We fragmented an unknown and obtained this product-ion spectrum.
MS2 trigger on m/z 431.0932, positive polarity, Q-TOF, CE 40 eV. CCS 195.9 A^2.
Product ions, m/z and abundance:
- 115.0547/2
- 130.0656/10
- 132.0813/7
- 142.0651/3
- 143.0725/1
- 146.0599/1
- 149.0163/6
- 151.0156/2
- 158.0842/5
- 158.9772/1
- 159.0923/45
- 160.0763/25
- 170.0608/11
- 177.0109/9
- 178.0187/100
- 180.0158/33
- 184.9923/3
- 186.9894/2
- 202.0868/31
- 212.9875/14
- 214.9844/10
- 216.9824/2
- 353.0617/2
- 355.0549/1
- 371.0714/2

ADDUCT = [M+H]+
FORMULA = C22H20Cl2N2O3
SMILES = COC(=O)C(Cc1c[nH]c2ccccc12)NC(=O)C1CC1c1ccc(Cl)cc1Cl
